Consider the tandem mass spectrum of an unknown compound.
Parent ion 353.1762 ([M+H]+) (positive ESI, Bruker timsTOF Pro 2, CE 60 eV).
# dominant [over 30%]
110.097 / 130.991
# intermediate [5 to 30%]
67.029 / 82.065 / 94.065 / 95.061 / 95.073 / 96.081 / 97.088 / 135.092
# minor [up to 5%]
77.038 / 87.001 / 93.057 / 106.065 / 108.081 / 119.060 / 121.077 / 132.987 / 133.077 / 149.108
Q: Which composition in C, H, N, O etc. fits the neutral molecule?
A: C15H24N6O2S
Q: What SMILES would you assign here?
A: CN1CCCC(CN(C)S(=O)(=O)c2c[nH]cn2)C1c1ccnn1C
Q: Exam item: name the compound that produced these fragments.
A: N-methyl-N-{[(2R,3S)-1-methyl-2-(1-methyl-1H-pyrazol-5-yl)piperidin-3-yl]methyl}-1H-imidazole-4-sulfonamide
